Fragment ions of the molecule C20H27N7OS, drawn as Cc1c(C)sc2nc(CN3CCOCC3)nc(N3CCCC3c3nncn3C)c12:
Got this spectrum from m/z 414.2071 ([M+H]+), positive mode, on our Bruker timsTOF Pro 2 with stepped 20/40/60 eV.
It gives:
68.0496: 4
70.0651: 13
100.0758: 8
150.0377: 2
177.0488: 29
203.0562: 2
204.0632: 3
218.0759: 2
229.0679: 3
244.0908: 32
246.1050: 22
247.1122: 12
286.1006: 2
299.1314: 2
331.1591: 71
333.1576: 6
414.2073: 100
Ion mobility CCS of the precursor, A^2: 194.3
